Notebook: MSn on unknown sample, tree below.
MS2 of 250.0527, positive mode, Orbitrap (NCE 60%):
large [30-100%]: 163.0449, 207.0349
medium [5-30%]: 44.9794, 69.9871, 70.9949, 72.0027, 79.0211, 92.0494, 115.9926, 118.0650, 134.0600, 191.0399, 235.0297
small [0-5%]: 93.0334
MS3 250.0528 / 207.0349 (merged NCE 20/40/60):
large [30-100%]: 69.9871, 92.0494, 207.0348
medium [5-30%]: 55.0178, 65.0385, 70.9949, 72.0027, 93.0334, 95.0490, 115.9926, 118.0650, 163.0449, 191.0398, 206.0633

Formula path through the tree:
C12H12NO3S+, minus C2H3O gives C10H9NO2S+
{"adduct": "[M+H]+", "formula": "C12H11NO3S", "smiles": "C(=O)(O)c1sc(-c2ccc(OC)cc2)nc1C"}
